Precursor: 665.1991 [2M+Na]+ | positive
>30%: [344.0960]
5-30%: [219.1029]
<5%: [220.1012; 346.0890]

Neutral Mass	321.1060
Formula	C14H16FN5OS
Instrument	Bruker timsTOF Pro 2
Collision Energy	40 eV
Ccs	246.4
